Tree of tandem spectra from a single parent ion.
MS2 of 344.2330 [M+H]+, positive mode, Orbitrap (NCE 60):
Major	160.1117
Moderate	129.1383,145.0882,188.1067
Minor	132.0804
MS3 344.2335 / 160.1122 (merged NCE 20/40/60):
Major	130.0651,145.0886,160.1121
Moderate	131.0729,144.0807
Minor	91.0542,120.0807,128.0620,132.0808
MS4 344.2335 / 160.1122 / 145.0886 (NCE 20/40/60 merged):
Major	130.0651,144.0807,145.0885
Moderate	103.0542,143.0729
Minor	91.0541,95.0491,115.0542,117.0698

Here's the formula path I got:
C20H30N3O2+, minus C9H16N2O2 gives C11H14N+, minus CH3 gives C10H11N+
State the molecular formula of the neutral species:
C20H29N3O2
Which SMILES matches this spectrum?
CCCN1CCN(C(=O)CN2C(=O)C(C)(C)c3cc(C)ccc32)CC1
Which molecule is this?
3,3,5-TRIMETHYL-1-[2-OXO-2-(4-PROPYLPIPERAZIN-1-YL)ETHYL]-2,3-DIHYDRO-1H-INDOL-2-ONE
